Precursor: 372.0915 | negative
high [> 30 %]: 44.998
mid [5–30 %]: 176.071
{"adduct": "[M+HCOO]-", "neutral_mass": "327.0929", "candidate_formulas": "C18H17NO3S (+1.2 ppm), C10H18F5NO3S (+1.7 ppm), C10H21N3O5S2 (+3.2 ppm); 31 CHNOPSFCl formulas within 5 ppm", "formula": "C18H17NO3S", "fragments": "176.071 C10H10NO2-", "smiles": "o1c(-c2ccsc2)ccc1C(O)CNC(=O)c1ccccc1C", "instrument": "Orbitrap ID-X", "collision_energy": "NCE 60"}
